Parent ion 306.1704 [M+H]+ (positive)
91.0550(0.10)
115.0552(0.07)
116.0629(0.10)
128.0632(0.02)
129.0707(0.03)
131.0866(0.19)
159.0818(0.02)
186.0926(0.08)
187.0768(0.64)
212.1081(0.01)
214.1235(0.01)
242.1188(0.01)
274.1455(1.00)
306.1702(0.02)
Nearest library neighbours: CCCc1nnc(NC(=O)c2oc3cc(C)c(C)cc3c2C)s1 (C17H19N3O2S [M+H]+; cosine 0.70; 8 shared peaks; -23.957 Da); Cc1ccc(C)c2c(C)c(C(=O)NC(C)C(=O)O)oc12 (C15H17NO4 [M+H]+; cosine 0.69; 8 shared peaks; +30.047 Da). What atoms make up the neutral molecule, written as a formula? C17H23NO4. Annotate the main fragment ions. 274.1455 C16H20NO3+; 187.0768 C12H11O2+; 186.0926 C12H12NO+; 131.0866 C10H11+; 116.0629 C9H8+. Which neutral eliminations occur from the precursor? CH4O (methanol) to 274.1455. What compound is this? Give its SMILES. COCC(COC)NC(=O)c1oc2c(C)ccc(C)c2c1C. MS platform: Bruker timsTOF Pro 2. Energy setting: stepped 20/40/60 eV. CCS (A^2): 172.3.
